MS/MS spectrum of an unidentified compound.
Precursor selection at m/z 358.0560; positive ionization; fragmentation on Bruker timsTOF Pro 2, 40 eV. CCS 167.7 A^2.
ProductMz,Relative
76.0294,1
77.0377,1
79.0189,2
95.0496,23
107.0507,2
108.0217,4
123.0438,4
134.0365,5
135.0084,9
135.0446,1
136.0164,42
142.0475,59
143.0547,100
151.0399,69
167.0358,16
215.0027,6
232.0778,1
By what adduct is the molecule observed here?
[M+H]+
State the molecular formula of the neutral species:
C15H13F2NO5S
Please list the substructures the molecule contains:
carboxylic acid, methoxy, aniline nitrogen, sulfonamide, benzene ring, aryl fluoride
Putative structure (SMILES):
COc1ccc(S(=O)(=O)N(C)c2c(F)cccc2F)cc1C(=O)O
